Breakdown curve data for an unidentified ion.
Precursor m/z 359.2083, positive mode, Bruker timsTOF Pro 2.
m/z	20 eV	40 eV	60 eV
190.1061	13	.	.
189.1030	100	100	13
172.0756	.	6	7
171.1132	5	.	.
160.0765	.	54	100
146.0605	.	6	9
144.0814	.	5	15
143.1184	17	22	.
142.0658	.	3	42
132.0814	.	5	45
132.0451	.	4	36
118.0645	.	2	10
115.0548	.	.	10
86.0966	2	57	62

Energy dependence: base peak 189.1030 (C11H13N2O+) at low CE -> 160.0765 (C10H10NO+) at high CE.
adduct	[M+H]+
fragments	189.1030 C11H13N2O+, 160.0765 C10H10NO+, 144.0814 C10H10N+, 143.1184 C7H15N2O+, 142.0658 C10H8N+, 132.0814 C9H10N+, 132.0451 C8H6NO+, 115.0548 C9H7+
formula	C19H26N4O3
name	2-amino-N-[(2S)-4-methyl-1-oxo-1-{2-oxo-1,2-dihydrospiro[indole-3,3'-pyrrolidin]-1'-yl}pentan-2-yl]acetamide
smiles	CC(C)CC(NC(=O)CN)C(=O)N1CCC2(C1)C(=O)Nc1ccccc12
